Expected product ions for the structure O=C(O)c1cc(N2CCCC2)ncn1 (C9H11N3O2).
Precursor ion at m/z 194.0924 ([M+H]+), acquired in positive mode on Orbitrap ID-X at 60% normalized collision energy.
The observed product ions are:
121.0757 100
79.0287 49 C4H3N2+
55.0540 21 C4H7+
67.0287 12
94.0648 8
52.0179 7
80.0491 5
106.0522 3 C6H6N2+
